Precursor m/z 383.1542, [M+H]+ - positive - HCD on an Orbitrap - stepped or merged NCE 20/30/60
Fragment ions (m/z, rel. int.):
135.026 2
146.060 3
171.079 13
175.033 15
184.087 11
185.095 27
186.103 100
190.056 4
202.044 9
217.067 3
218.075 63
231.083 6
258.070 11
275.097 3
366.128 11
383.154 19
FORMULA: C20H22N4O2S
GROUPS: amide; thioether; benzene ring
NAME: A2ti-1
SMILES: CCc1ccccc1-n1c(COc2ccccc2C)nnc1SCC(N)=O
